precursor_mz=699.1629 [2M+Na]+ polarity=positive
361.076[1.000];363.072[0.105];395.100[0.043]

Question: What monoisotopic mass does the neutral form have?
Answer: 338.0871
Question: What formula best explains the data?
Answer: C14H18N4O2S2
Question: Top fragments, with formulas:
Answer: 361.076 C14H18N4NaO2S2+
Question: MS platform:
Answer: Bruker timsTOF Pro 2
Question: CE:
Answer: 40 eV
Question: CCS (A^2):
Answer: 255.2
